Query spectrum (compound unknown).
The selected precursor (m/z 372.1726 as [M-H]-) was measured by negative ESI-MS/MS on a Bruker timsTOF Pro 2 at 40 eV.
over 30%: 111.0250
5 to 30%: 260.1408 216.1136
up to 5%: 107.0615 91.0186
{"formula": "C20H24FN3O3", "smiles": "CC1Cc2c(C(=O)N3CCC(Oc4ccc(F)cc4)CC3)n[nH]c2C(C)O1"}
